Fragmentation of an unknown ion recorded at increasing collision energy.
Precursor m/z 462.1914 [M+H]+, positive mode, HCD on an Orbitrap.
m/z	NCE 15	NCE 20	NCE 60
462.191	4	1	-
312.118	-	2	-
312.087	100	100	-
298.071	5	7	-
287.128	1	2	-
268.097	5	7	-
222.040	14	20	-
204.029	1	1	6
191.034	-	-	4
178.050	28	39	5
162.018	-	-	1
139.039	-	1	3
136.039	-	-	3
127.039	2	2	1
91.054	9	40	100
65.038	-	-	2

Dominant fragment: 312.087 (C17H14NO5+) at low energy, 91.054 (C7H7+) at high energy.
{"formula": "C27H27NO6", "smiles": "CCCCOc1ccccc1C1C(C(=O)OCc2ccccc2)=C(N)Oc2cc(C)oc(=O)c21"}
